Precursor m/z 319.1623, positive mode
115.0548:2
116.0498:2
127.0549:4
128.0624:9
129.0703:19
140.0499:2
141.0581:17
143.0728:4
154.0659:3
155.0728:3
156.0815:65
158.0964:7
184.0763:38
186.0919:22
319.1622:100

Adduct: [M+H]+
Candidate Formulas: C18H20F2N2O (+2.1 ppm), C12H23ClN6O2 (-6.5 ppm), C8H24FN6O4P (-9.6 ppm); 32 CHNOPSFCl formulas within 10 ppm
Formula: C18H20F2N2O
Precursor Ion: C18H21F2N2O+
Fragments: 186.0919 C12H12NO+; 184.0763 C12H10NO+; 141.0581 C7H8FNO+
Groups: amide; benzene ring; pyridine; piperidine
Smiles: Cc1ccc2cc(C(=O)N3CCC(F)(F)C(C)C3)c(C)nc2c1
Instrument: Bruker timsTOF Pro 2
Collision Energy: 20/40/60 eV combined
Ccs: 176.0
